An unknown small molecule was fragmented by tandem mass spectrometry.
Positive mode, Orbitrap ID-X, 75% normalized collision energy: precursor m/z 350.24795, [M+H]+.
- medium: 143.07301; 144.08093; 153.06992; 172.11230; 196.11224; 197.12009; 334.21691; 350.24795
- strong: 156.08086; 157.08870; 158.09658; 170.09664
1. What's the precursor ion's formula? C24H32NO+
2. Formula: C24H31NO
3. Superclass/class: Androstane steroids
4. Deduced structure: CC12CCC(O)CC1=CCC1C2CCC2(C)C(c3cccnc3)=CCC12
5. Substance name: Abiraterone
